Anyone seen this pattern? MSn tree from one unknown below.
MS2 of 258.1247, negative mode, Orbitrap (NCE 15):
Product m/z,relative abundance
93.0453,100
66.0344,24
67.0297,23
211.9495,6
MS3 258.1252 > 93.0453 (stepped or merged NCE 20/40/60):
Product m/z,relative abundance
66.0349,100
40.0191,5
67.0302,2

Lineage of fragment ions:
C14H16N3O2- -(C9H11NO2)-> C5H5N2-
ADDUCT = [M-H]-
FORMULA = C14H17N3O2
SMILES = CN(CCn1cccn1)C(C(=O)O)c1ccccc1
